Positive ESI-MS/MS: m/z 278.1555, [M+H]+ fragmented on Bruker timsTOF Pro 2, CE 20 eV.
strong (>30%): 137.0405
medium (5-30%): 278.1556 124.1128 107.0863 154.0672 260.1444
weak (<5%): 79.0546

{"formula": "C16H20FNO2", "smiles": "Cc1cc(F)ccc1C(=O)NC1C2CCC(C2)C1CO"}
